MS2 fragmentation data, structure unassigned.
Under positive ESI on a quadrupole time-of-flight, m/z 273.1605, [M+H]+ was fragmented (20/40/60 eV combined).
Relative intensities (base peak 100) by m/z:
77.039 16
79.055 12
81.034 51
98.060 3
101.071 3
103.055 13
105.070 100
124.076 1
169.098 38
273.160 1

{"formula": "C16H20N2O2", "smiles": "CC(c1ccccc1)N(C)CC(=O)NCc1ccco1"}
